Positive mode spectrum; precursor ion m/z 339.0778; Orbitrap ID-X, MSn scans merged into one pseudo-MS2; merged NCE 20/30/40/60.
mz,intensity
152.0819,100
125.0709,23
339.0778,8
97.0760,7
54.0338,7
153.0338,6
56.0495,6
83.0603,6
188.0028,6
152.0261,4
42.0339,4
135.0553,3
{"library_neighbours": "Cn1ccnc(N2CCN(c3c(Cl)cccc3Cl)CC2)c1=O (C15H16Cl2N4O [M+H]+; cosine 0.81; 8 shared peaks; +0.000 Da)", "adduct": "[M+H]+", "neutral_mass": "338.0701", "formula": "C15H16Cl2N4O", "smiles": "Cn1ccnc(N2CCN(c3cccc(Cl)c3Cl)CC2)c1=O", "name": "3-[4-(2,3-dichlorophenyl)piperazin-1-yl]-1-methyl-1,2-dihydropyrazin-2-one"}
